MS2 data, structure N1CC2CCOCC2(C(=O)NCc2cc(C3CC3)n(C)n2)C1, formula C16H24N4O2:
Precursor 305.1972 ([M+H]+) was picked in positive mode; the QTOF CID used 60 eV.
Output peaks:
#Product m/z,intensity,Ion
67.055,6,C5H7+
68.050,6,C4H6N+
77.039,12,C6H5+
79.055,11,C6H7+
80.050,6,C5H6N+
81.070,3,C6H9+
82.066,14,C5H8N+
91.055,18,C7H7+
93.058,7,C6H7N+
94.066,16,C6H8N+
96.081,3,C6H10N+
97.065,9,C6H9O+
106.065,3,C7H8N+
108.081,3,C7H10N+
119.061,3,C7H7N2+
125.060,2,C7H9O2+
126.091,3,C7H12NO+
135.092,100,C8H11N2+
Collision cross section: 179.5
